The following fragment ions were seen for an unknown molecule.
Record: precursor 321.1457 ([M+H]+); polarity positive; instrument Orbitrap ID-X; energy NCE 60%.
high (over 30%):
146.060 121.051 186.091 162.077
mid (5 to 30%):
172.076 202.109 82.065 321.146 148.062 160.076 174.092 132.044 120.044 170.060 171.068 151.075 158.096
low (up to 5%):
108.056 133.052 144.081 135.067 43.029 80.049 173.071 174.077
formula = C17H16N6O
smiles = n1cn2nc(N3CCCC(c4nc5ccccc5o4)C3)ccc2n1
